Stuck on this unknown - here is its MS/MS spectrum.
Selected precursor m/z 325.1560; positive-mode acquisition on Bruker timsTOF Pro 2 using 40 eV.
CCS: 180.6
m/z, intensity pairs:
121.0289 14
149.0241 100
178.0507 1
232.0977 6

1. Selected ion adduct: [M+H]+
2. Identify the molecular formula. C19H20N2O3
3. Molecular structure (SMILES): O=C(O)c1cccc(C(=O)N2CCCC(Nc3ccccc3)C2)c1
